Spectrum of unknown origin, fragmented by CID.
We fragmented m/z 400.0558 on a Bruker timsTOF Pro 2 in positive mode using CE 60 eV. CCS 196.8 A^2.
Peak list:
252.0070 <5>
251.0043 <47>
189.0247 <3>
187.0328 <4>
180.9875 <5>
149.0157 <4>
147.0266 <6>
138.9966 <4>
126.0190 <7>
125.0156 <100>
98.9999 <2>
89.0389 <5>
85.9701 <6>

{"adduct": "[M+H]+", "formula": "C16H18ClN3O3S2", "name": "N-{5-[(2-chlorophenyl)methyl]-1,3-thiazol-2-yl}-2-methyl-1,1-dioxo-1lambda6-thiomorpholine-4-carboxamide", "smiles": "CC1CN(C(=O)Nc2ncc(Cc3ccccc3Cl)s2)CCS1(=O)=O"}
